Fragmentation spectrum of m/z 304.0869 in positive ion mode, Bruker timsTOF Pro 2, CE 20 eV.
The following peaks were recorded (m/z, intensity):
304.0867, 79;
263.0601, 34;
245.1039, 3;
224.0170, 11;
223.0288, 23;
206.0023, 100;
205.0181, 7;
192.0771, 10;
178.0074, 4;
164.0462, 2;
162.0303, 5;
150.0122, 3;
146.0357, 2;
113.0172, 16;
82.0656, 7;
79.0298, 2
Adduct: [M+H]+
Formula: C13H13N5O2S
Smiles: CCC(CC#N)NC(=O)c1coc(Sc2ncccn2)n1
Name: N-(1-cyanobutan-2-yl)-2-(pyrimidin-2-ylsulfanyl)-1,3-oxazole-4-carboxamide
